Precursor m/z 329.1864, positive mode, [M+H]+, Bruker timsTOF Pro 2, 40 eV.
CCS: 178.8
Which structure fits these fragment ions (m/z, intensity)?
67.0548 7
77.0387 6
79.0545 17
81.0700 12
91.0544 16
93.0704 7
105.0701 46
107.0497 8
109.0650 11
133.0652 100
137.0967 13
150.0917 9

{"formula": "C19H24N2O3", "smiles": "O=C(NC1COc2ccccc2C1)NC1C2CCOC2C12CCC2"}
